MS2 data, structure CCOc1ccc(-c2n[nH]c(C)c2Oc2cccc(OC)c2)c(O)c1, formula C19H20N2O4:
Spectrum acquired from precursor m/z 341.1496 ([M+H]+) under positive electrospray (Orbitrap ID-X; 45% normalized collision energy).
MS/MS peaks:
147.0439: 24%; 148.0391: 5%; 161.0592: 9%; 161.0713: 9%; 162.0675: 6%; 175.0753: 9%; 189.0658: 6%; 190.0736: 100%; 203.0816: 2%; 217.0975: 3%; 218.1052: 67%; 242.0815: 7%; 313.1187: 3%; 341.1497: 8%
